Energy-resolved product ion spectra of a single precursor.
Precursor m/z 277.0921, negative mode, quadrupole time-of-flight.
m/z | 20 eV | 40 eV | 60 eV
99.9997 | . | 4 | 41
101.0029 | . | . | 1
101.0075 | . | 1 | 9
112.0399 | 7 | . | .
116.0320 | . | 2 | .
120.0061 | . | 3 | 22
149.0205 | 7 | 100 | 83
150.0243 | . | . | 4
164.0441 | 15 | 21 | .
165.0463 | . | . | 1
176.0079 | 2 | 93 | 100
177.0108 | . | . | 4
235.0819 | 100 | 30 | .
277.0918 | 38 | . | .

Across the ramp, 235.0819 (C8H10F3N4O-) is the base peak at the low end and 176.0079 (C5HF3N3O-) at the high end.
ADDUCT	[M-H]-
FRAGMENTS	235.0819 C8H10F3N4O-, 176.0079 C5HF3N3O-, 164.0441 C5H5F3N3-, 120.0061 C4HF3N-
FORMULA	C10H13F3N4O2
SMILES	CC(=O)NC(C)C(=O)Nc1cc(C(F)(F)F)n(C)n1
